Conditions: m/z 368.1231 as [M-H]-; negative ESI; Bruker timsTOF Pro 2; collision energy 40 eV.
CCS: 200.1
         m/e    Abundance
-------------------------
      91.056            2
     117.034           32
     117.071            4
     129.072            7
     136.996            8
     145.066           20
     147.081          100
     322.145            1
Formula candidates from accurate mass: C17H18F3N3O3 (+0.9 ppm), C15H23F3NO4P (-3.5 ppm), C10H24ClN9S2 (+5.2 ppm), C15H15F4N7 (-5.8 ppm); 93 CHNOPSFCl formulas within 10 ppm
Formula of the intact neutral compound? C17H18F3N3O3
Major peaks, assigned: 145.066 C10H9O-, 136.996 C3F3N2O-, 117.034 C8H5O-
If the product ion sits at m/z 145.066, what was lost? C7H8F3N3O2
Annotation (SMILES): CC1(CNC(=O)c2cccc(-c3noc(C(F)(F)F)n3)c2)CCOCC1
